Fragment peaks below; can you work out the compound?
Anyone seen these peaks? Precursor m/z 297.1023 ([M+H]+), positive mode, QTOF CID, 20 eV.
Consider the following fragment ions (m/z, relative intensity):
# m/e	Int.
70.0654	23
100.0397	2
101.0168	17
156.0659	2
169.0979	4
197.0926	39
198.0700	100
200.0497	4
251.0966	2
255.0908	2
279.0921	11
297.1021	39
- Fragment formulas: 279.0921 C12H15N4O2S+, 198.0700 C8H12N3OS+, 197.0926 C9H13N2O3+, 101.0168 C3H5N2S+, 70.0654 C4H8N+
- Looking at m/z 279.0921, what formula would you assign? C12H15N4O2S+
- Signature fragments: 70.0654 = pyrrolinium (proline/pyrrolidine immonium)
- Candidate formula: C12H16N4O3S
- Propose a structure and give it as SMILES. CC(=O)NCC(=O)N1CCCC1C(=O)Nc1nccs1
